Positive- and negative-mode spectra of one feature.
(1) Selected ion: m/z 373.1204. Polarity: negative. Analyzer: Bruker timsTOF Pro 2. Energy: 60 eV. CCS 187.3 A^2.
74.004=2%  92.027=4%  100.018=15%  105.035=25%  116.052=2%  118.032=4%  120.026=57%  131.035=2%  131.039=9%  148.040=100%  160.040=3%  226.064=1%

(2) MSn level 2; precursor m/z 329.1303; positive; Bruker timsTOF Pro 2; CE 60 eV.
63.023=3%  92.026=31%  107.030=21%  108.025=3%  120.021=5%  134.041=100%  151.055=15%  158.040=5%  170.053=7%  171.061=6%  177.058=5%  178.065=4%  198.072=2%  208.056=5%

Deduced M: 328.1222 from 373.1204 as [M+HCOO]-; 328.1230 from 329.1303 as [M+H]+.
Suggest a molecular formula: C18H17FN2O3. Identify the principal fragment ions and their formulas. from the [M+HCOO]- precursor, 148.040 C8H6NO2-; 120.026 C7H3FN-; 105.035 C7H5O-; 100.018 C7H2N-; 92.027 C6H4O-. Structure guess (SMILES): c1cc(C#N)c(F)cc1COc1cccc(C(=O)NCC(C)O)c1.
